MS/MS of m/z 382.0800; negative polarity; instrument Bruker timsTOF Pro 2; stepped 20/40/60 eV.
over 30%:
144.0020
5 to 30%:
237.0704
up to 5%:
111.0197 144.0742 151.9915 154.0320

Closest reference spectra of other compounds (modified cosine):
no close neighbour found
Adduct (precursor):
[M-H]-
Formulas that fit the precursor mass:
C17H19ClFN3O2S (+0.6 ppm), C19H23Cl2NOS (-1.2 ppm), C12H19ClF5N3OS (+4.0 ppm), C15H10FN9O3 (-4.7 ppm); 154 CHNOPSFCl formulas within 10 ppm
Which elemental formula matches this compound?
C17H19ClFN3O2S
Main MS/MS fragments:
237.0704 C11H13N2O2S-, 144.0020 C6H4ClFN-
Functional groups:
amide; tertiary amine; benzene ring; thiophene; aryl fluoride; aryl chloride
Structural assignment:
CCN(CC(=O)NCc1cccs1)CC(=O)Nc1cc(Cl)ccc1F
Name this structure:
2-({[(5-chloro-2-fluorophenyl)carbamoyl]methyl}(ethyl)amino)-N-[(thiophen-2-yl)methyl]acetamide
